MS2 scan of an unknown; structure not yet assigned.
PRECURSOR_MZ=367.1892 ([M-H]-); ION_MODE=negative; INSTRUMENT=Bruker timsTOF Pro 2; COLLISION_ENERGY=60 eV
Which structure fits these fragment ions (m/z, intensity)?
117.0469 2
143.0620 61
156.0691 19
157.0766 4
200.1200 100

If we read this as [M-H]-, the neutral should be 367.1892 + 1.0073 = 368.1965 Da.
Accurate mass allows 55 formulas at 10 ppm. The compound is C19H24N6O2 (+1.1 ppm, 11 rings plus double bonds).
Explaining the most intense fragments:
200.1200 C12H14N3-, loss of C7H9N3O2
157.0766 C10H9N2-, loss of C9H14N4O2
156.0691 C10H8N2-, loss of C9H15N4O2
143.0620 C9H7N2-, loss of C10H16N4O2
Parts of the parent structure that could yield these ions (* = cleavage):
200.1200 *N1CCC(c2c[nH]c3ncccc23)CC1
Result: N-[1-(2-methoxyethyl)-1H-pyrazol-4-yl]-4-{1H-pyrrolo[2,3-b]pyridin-3-yl}piperidine-1-carboxamide | C19H24N6O2 | COCCn1cc(NC(=O)N2CCC(c3c[nH]c4ncccc34)CC2)cn1
